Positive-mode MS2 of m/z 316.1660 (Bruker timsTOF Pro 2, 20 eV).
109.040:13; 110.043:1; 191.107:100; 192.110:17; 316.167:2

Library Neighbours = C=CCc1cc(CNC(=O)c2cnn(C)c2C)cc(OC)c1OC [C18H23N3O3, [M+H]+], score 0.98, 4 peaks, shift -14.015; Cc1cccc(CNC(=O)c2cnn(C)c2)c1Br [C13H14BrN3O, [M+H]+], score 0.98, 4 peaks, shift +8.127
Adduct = [M+H]+
Neutral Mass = 315.1583
Formula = C17H21N3O3
Smiles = C=CCc1cc(CNC(=O)c2cnn(C)c2)cc(OC)c1OC
